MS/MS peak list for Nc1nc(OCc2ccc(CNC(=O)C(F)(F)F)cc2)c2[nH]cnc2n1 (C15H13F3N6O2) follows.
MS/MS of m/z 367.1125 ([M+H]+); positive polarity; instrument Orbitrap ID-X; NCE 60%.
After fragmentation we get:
216.064|18, 198.053|5, 196.057|3, 153.041|12, 152.057|47
147.068|8, 146.060|6, 135.030|14, 121.065|7, 119.073|9
119.049|3, 118.065|3, 103.054|100, 96.006|2, 95.049|6
93.070|23, 91.054|9, 77.039|2, 68.995|3
